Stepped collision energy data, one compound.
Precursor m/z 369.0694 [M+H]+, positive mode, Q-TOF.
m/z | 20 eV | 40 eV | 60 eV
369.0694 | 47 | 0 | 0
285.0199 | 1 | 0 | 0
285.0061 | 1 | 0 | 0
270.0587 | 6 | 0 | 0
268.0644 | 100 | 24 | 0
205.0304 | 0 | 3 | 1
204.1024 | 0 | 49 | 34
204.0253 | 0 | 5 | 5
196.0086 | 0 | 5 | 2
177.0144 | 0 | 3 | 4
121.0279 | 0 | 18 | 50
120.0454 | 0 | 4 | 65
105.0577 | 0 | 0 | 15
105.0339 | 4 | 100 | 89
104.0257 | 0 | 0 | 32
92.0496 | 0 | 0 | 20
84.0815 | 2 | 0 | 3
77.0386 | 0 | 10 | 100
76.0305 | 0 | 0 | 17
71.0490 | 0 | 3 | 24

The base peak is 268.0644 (C12H14NO4S+) when the collision energy is low and 77.0386 (C6H5+) when it is high.
1. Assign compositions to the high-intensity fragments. 268.0644 C12H14NO4S+; 120.0454 C7H6NO+; 105.0339 C7H5O+; 92.0496 C6H6N+; 77.0386 C6H5+; 76.0305 C6H4+; 71.0490 C4H7O+
2. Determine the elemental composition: C14H16N4O4S2
3. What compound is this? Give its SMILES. O=C(Nc1nncs1)c1ccc(S(=O)(=O)NCC2CCCO2)cc1
